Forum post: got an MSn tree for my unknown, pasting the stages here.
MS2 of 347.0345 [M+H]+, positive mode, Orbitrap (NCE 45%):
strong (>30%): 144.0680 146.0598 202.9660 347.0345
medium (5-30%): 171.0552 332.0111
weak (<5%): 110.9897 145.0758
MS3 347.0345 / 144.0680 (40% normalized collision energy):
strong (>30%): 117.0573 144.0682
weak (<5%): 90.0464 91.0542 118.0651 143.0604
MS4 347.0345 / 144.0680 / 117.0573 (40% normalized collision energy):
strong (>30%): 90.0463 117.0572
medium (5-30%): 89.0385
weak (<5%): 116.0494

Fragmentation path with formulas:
C17H13Cl2N2O2+, minus C8H5Cl2O2 gives C9H8N2+, minus CHN gives C8H7N+
Which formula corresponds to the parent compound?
C17H12Cl2N2O2
Annotation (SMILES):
COc1c(Cl)cc(C(=O)Nc2cccc3ncccc23)cc1Cl
